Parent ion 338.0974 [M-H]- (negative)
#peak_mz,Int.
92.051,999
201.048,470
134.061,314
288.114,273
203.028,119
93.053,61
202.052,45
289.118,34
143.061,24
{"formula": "C18H17N3O2S", "precursor_ion": "C18H16N3O2S-", "fragments": "203.028 C10H7N2OS-, 201.048 C11H9N2S-, 134.061 C8H8NO-, 92.051 C6H6N-", "rdbe": "12", "smiles": "O=C(CS(=O)Cc1ccc(-n2cccn2)cc1)Nc1ccccc1", "name": "N-phenyl-2-{[4-(1H-pyrazol-1-yl)phenyl]methanesulfinyl}acetamide", "instrument": "Bruker timsTOF Pro 2", "collision_energy": "stepped 20/40/60 eV", "ccs": "184.8"}
